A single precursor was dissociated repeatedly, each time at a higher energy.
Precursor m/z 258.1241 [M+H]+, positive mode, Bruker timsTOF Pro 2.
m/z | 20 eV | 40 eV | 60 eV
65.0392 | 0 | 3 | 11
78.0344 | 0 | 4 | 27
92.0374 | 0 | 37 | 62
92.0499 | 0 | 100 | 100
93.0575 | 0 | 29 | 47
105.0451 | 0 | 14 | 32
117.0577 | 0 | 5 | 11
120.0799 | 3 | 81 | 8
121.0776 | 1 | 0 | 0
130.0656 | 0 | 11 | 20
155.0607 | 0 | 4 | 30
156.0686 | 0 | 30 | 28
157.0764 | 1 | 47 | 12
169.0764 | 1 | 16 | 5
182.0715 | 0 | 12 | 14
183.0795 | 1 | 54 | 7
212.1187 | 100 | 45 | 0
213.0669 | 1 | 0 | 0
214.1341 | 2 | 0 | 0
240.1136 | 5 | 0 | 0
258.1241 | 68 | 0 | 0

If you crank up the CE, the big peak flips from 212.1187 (C13H14N3+) to 92.0499 (C6H6N+).
Fragment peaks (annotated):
212.1187 C13H14N3+, 182.0715 C11H8N3+, 169.0764 C11H9N2+, 120.0799 C8H10N+, 117.0577 C8H7N+, 105.0451 C6H5N2+, 93.0575 C6H7N+, 92.0499 C6H6N+
Provide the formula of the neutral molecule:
C14H15N3O2
Suggested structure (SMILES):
CCN(Cc1ccccn1)c1cccc(C(=O)O)n1
